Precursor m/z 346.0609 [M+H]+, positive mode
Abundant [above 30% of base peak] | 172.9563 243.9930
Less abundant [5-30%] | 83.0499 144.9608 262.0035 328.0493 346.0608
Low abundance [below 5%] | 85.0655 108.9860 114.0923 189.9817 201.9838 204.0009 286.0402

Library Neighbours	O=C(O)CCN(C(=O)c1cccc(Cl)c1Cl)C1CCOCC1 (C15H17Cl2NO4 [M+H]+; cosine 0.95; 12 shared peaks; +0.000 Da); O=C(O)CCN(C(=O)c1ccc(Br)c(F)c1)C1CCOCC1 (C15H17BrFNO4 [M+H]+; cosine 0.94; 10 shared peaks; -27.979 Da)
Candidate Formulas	C15H17Cl2NO4 (+0.5 ppm), C8H17Cl2N7O2S (-1.5 ppm), C16H18Cl2FNS (+4.4 ppm), C9H17ClF4NO4P (+4.7 ppm), C21H12ClNO2 (-5.9 ppm); 105 CHNOPSFCl formulas within 10 ppm
Formula	C15H17Cl2NO4
Fragments	243.9930 C10H8Cl2NO2+, 172.9563 C7H3Cl2O+, 144.9608 C6H3Cl2+
Rdbe	7
Smiles	O=C(O)CCN(C(=O)c1cc(Cl)ccc1Cl)C1CCOCC1
Instrument	Bruker timsTOF Pro 2
Collision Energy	stepped 20/40/60 eV
Ccs	170.0
